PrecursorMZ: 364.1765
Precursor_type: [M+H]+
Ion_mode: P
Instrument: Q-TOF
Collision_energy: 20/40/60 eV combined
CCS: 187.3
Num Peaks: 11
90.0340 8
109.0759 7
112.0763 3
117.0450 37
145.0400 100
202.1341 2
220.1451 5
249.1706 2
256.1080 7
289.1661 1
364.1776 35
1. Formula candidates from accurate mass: C20H21N5O2 (-0.8 ppm), C10H27FN5O6P (+2.5 ppm), C18H26N3O3P (-5.4 ppm); 51 CHNOPSFCl formulas within 10 ppm
2. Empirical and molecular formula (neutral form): C20H21N5O2
3. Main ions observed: 256.1080 C14H14N3O2+; 220.1451 C12H18N3O+; 145.0400 C8H5N2O+; 117.0450 C7H5N2+; 109.0759 C6H9N2+; 90.0340 C6H4N+
4. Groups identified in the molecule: amide, benzene ring, pyridine, piperidine, imidazole
5. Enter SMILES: Cc1ccc(NC(=O)C2CCN(C(=O)c3ccc4[nH]cnc4c3)CC2)nc1
6. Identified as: 1-(1H-1,3-benzodiazole-5-carbonyl)-N-(5-methylpyridin-2-yl)piperidine-4-carboxamide
